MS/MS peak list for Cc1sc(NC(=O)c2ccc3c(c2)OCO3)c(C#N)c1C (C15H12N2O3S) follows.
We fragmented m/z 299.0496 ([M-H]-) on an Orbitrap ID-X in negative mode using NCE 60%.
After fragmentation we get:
m/z | abundance | assignment
----- | ----- | -----
150.0249 | 999 | C7H6N2S-
93.0339 | 747 | C6H5O-
65.0139 | 441 | 
124.0220 | 230 | C6H6NS-
121.0289 | 159 | C7H5O2-
271.0536 | 110 | C14H11N2O2S-
116.0373 | 64 | 
117.0451 | 57 | 
